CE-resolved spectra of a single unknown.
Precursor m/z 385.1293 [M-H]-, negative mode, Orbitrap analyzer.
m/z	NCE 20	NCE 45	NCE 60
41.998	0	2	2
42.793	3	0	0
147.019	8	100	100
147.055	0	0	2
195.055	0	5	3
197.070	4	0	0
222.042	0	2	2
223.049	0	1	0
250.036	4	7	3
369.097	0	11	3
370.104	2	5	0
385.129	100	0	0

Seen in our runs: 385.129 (C22H17N4O3-) tops the low-energy scan, 147.019 (C7H3N2O2-) tops the high-energy scan.
Top-ranked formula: C22H18N4O3
Translate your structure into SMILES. c12cccnc1C(=O)N(c1cccc(C(=O)Nc3ccc(N(C)C)cc3)c1)C2=O
